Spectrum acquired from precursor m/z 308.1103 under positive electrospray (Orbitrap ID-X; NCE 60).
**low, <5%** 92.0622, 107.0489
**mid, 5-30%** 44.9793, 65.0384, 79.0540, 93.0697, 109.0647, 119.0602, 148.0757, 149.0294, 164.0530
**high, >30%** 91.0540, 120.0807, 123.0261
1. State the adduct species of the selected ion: [M+H]+
2. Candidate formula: C19H17NOS
3. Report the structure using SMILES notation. Cc1cccc(N(C)C(=S)Oc2ccc3ccccc3c2)c1
4. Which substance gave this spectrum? tolnaftate
